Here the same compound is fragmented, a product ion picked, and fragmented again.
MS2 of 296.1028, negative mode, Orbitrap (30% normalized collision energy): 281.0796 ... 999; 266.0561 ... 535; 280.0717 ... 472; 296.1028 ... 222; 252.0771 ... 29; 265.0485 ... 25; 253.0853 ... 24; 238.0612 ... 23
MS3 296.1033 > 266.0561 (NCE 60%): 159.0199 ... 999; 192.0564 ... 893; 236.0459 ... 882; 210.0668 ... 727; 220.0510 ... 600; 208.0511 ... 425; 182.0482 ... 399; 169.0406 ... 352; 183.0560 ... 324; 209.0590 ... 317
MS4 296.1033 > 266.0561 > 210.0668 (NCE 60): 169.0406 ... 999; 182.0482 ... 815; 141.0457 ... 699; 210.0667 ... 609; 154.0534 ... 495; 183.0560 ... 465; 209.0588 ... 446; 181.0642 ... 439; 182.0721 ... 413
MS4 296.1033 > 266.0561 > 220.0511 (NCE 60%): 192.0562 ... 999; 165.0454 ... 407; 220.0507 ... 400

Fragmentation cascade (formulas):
C16H14N3O3- -(C2H6)-> C14H8N3O3- -(C2O2)-> C12H8N3O-
C16H14N3O3- -(C2H6)-> C14H8N3O3- -(CH2O2)-> C13H6N3O-
{"adduct": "[M-H]-", "formula": "C16H15N3O3", "smiles": "COc1cc2ncnc(Nc3cccc(O)c3)c2cc1OC", "name": "whi-p180"}
